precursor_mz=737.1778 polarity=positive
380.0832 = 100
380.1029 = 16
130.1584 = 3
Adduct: [2M+Na]+
Formula: C15H14F3N3O4
Instrument: Bruker timsTOF Pro 2
Collision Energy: 60 eV
Ccs: 242.5
